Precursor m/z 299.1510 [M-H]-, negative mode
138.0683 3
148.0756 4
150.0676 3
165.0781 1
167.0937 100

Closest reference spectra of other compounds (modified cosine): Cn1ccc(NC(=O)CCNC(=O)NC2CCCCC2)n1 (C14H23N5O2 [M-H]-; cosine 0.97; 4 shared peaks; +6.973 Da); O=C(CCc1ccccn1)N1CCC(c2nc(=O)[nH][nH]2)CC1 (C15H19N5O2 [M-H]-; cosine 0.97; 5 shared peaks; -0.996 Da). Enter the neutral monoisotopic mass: 300.1586. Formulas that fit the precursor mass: C16H20N4O2 (-1.2 ppm), C11H21ClN8 (+1.7 ppm), C14H19F3N4 (+7.0 ppm), C8H25ClN8S (-9.5 ppm); 26 CHNOPSFCl formulas within 10 ppm. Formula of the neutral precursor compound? C16H20N4O2. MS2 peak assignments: 167.0937 C7H11N4O-; 150.0676 C7H8N3O-; 148.0756 C9H10NO-. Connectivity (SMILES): O=C(CCc1ccccc1)N1CCC(c2nc(=O)[nH][nH]2)CC1. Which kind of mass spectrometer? Bruker timsTOF Pro 2. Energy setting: 40 eV. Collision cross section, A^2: 202.5.
